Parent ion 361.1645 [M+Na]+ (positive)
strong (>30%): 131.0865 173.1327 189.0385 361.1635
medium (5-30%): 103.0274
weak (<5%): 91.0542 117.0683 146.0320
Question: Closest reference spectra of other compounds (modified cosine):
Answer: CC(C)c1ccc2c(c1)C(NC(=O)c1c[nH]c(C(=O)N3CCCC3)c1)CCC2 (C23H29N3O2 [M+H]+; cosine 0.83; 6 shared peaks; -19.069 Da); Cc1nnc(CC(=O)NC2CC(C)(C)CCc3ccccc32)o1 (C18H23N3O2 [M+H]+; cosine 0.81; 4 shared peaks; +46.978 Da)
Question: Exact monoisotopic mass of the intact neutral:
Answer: 338.1743
Question: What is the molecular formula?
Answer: C19H22N4O2
Question: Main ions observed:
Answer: 189.0385 C6H6N4NaO2+; 173.1327 C13H17+; 146.0320 C5H5N3NaO+; 131.0865 C10H11+; 103.0274 C4H4N2Na+
Question: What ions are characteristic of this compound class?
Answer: 91.0542 = benzyl/tropylium
Question: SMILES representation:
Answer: CC(C)c1ccc2c(c1)C(NC(=O)c1nccnc1C(N)=O)CCC2
Question: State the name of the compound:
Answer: N2-[(1R)-7-(propan-2-yl)-1,2,3,4-tetrahydronaphthalen-1-yl]pyrazine-2,3-dicarboxamide
Question: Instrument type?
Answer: Bruker timsTOF Pro 2
Question: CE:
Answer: 40 eV
Question: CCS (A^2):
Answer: 180.9
